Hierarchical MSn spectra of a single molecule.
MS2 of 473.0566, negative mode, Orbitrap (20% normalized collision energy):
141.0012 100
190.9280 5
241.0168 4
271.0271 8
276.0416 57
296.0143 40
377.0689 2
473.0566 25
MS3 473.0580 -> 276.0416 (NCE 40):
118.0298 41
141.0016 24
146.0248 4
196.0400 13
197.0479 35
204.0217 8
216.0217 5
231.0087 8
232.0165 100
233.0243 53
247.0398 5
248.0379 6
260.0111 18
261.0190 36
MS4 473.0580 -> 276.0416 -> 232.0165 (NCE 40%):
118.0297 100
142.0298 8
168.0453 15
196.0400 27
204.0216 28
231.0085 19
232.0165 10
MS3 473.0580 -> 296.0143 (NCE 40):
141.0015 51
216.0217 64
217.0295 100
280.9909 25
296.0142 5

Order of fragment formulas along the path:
C22H18ClN2O6S- -(C9H7NO3)-> C13H11ClNO3S-
1. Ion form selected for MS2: [M-H]-
2. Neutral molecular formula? C22H19ClN2O6S
3. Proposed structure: COc1ccc(Cl)cc1N(CC(=O)Nc1ccc2c(c1)OCO2)S(=O)(=O)c1ccccc1
